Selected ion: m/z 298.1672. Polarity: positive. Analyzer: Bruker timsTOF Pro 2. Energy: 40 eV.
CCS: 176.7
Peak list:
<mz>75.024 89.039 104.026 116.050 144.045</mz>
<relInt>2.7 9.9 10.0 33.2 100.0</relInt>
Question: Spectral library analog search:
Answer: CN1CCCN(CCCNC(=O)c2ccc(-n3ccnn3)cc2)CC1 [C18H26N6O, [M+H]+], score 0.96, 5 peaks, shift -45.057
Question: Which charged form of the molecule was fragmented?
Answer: [M+H]+
Question: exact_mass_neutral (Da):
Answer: 297.1590
Question: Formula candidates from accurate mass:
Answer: C16H19N5O (+3.2 ppm), C12H24FNO6 (+3.9 ppm), C13H23N5OS (-8.1 ppm); 19 CHNOPSFCl formulas within 10 ppm
Question: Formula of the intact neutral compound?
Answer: C16H19N5O
Question: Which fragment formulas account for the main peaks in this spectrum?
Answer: 144.045 C9H6NO+, 116.050 C8H6N+, 89.039 C7H5+
Question: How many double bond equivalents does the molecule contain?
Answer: 10
Question: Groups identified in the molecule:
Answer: amide, secondary amine, benzene ring, piperidine, pyrrolidine
Question: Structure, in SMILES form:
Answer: O=C(c1ccc(-n2ccnn2)cc1)N1CCCC2CNCC21
Question: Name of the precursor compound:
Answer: 1-{4-[(4aS,7aS)-octahydro-1H-pyrrolo[3,4-b]pyridine-1-carbonyl]phenyl}-1H-1,2,3-triazole
